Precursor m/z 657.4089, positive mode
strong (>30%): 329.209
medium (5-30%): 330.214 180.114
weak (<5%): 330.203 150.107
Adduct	[2M+H]+
Formula	C17H24N6O
Fragments	329.209 C17H25N6O+, 180.114 C9H14N3O+
Smiles	C1CCC(c2nc(C)no2)CN1Cc1nnc(C2CC2)n1C1CC1
Instrument	Bruker timsTOF Pro 2
Collision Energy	40 eV
Ccs	248.7
